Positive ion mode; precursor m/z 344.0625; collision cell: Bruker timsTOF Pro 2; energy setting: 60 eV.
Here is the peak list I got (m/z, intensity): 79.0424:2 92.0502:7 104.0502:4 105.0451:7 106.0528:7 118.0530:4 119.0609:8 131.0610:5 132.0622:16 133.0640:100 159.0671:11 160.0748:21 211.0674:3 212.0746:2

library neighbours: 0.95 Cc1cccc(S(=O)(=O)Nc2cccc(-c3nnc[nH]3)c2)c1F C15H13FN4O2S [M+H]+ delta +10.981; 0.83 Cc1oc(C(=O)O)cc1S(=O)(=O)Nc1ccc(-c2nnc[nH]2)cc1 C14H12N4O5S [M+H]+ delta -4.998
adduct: [M+H]+
candidate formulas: C16H16Cl2FNO2 (+2.9 ppm), C14H12ClF6N (-3.0 ppm), C15H10FN5O2S (+3.8 ppm), C12H14ClF4N3S (+5.6 ppm); 100 CHNOPSFCl formulas within 10 ppm
formula: C15H10FN5O2S
smiles: N#Cc1c(F)cccc1S(=O)(=O)Nc1cccc(-c2nnc[nH]2)c1
